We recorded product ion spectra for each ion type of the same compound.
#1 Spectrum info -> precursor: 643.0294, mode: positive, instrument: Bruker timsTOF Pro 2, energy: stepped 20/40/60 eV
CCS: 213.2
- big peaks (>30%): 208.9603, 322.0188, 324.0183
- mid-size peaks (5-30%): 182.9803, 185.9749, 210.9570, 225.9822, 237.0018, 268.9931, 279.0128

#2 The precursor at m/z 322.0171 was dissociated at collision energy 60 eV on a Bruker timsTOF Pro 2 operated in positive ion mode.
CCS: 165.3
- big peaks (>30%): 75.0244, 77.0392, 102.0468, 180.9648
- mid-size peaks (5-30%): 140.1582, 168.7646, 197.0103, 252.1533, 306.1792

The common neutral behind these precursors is 321.0111 from 643.0294 as [2M+H]+, 321.0098 from 322.0171 as [M+H]+.
MolecularFormula: C13H12BrN3O2
Major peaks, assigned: from the [2M+H]+ precursor, 322.0188 C13H13BrN3O2+, 268.9931 C10H10BrN2O2+, 208.9603 C9H6BrO+, 182.9803 C8H8Br+
Please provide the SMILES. N#CCCN1C(=O)CC(c2cccc(Br)c2)NC1=O
